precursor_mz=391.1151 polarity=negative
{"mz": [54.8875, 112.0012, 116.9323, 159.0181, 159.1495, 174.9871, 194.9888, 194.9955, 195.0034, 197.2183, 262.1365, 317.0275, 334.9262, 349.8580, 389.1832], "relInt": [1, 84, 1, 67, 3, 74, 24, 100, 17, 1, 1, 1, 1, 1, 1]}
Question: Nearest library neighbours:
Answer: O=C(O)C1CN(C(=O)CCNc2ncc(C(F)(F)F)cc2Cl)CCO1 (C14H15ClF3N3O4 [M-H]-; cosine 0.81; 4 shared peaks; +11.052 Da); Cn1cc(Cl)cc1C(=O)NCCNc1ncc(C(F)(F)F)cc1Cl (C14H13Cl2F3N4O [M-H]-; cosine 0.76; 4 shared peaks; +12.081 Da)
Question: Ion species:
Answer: [M-H]-
Question: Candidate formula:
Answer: C16H20ClF3N4O2
Question: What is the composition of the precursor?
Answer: C16H19ClF3N4O2-
Question: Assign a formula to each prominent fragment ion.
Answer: 174.9871 C6H2ClF2N2-; 159.0181 C6H2F3N2-
Question: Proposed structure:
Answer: CNC(=O)C1CCCCN1C(=O)CCNc1ncc(C(F)(F)F)cc1Cl
Question: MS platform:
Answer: Bruker timsTOF Pro 2
Question: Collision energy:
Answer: 60 eV
Question: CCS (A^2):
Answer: 196.6
